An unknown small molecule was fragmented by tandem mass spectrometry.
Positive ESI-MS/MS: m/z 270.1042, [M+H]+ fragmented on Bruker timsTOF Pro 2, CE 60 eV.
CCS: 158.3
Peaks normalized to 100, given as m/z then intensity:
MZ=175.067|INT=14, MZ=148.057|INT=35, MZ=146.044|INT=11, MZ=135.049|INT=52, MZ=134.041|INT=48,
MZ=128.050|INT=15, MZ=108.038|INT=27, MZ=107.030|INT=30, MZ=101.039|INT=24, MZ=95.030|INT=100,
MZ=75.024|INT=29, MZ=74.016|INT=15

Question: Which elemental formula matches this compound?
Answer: C15H12FN3O
Question: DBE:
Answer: 11
Question: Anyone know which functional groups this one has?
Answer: benzene ring; pyridine; pyrazole; aryl fluoride
Question: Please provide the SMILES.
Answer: c1c(F)cccc1-n1ccc(Cn2ccccc2=O)n1
Question: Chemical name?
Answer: 1-{[1-(3-fluorophenyl)-1H-pyrazol-3-yl]methyl}-1,2-dihydropyridin-2-one
